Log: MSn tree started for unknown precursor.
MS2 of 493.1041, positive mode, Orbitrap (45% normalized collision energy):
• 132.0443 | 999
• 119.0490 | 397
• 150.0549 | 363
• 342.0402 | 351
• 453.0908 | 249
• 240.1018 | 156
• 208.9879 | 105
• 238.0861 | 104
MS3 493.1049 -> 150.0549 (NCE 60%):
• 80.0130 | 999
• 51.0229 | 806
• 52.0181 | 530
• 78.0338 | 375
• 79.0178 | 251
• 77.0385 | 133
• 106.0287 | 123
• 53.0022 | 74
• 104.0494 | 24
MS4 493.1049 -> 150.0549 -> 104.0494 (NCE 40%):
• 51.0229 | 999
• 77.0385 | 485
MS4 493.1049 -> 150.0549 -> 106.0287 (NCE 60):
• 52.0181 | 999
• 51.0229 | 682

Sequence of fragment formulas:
C23H20F3N2O5S+ -(C15H12F3NO3S)-> C8H8NO2+ -(CH2O2)-> C7H6N+
C23H20F3N2O5S+ -(C15H12F3NO3S)-> C8H8NO2+ -(C2H4O)-> C6H4NO+
Ion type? [M+H]+
Determine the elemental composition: C23H19F3N2O5S
In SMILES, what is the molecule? O=C(Nc1ccc2c(c1)OCCO2)c1ccc(CNS(=O)(=O)c2cccc(C(F)(F)F)c2)cc1
